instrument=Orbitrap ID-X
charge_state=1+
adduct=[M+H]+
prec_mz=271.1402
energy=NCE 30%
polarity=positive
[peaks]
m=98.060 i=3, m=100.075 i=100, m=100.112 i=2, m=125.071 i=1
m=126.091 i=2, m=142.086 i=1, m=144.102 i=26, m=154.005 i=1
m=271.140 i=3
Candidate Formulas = C11H18N4O4 (+0.4 ppm), C9H20F2N4OS (+1.2 ppm), C13H25Cl2F (+4.4 ppm); 6 CHNOPSFCl formulas within 5 ppm
Formula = C11H18N4O4
Class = Imidazoles
Name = Morinidazole (R enantiomer)
Smiles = n1cc([N+](=O)[O-])n(CC(O)CN2CCOCC2)c1C
